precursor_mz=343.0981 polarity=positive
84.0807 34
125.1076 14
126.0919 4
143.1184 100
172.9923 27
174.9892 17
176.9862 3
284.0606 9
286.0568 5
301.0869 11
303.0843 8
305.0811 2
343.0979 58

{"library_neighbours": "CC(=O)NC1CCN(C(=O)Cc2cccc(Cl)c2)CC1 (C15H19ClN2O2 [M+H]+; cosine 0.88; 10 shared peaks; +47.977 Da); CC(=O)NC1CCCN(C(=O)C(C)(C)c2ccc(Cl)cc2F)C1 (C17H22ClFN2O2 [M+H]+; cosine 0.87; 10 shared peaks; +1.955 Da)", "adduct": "[M+H]+", "formula": "C16H20Cl2N2O2", "groups": "amide, benzene ring, piperidine, aryl chloride", "smiles": "C(C)(=O)NC1CCCN(C(=O)C(C)c2c(Cl)cccc2Cl)C1", "instrument": "Bruker timsTOF Pro 2", "collision_energy": "20 eV", "ccs": "172.3"}
